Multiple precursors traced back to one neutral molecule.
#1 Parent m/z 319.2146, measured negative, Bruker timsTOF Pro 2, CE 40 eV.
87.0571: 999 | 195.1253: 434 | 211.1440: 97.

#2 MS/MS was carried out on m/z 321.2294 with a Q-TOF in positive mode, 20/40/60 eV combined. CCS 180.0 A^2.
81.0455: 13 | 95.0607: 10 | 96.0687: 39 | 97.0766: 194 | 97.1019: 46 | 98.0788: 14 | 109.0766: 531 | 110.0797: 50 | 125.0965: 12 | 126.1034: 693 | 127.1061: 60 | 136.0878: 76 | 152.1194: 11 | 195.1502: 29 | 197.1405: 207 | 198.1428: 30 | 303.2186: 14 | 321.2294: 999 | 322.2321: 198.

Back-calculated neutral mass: 320.2219 from 319.2146 as [M-H]-, 320.2221 from 321.2294 as [M+H]+.
Deduce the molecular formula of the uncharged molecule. C17H28N4O2
Note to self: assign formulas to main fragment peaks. from the [M+H]+ precursor, 197.1405 C9H17N4O+; 136.0878 C7H10N3+; 126.1034 C6H12N3+; 109.0766 C6H9N2+; 97.0766 C5H9N2+
Annotation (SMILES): CC(NC(=O)CC1CCCCC1)C(=O)NCCc1nccn1C
